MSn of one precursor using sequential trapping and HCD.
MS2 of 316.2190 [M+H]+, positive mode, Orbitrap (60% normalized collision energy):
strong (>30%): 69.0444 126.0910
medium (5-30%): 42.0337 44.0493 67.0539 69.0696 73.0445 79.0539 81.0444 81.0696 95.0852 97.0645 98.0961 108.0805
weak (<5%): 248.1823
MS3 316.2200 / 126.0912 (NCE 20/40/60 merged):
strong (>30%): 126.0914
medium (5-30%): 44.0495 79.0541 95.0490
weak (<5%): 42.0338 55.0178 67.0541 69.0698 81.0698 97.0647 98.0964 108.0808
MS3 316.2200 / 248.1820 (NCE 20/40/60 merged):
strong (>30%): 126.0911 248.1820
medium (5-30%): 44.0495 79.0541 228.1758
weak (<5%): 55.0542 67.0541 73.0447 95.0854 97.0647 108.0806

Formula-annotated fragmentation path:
C16H28F2N3O+, minus C9H16F2N2 gives C7H12NO+
C16H28F2N3O+, minus C3H4N2 gives C13H24F2NO+
- MolecularFormula: C16H27F2N3O
- Inferred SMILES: c1nccn1CC1CC(O)C(NCC(C)(C)C(F)(F)CC)C1
